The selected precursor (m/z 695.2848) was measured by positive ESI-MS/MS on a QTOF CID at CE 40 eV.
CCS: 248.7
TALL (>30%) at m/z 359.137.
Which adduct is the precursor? [2M+Na]+. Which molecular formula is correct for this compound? C20H20N2O3. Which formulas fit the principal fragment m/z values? 359.137 C20H20N2NaO3+. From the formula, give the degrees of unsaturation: 12.
